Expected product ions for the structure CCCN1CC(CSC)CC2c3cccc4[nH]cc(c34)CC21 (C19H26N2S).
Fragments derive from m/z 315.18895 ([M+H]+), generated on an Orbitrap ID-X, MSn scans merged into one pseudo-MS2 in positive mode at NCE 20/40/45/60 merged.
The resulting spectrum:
peakList <- data.frame(mzs = c(154.06492, 165.06978, 167.07285, 180.08067, 192.08055, 193.08843, 208.11192, 315.18858),
  intensities = c(0.26, 0.15, 0.28, 0.24, 0.22, 0.26, 0.58, 1.00))
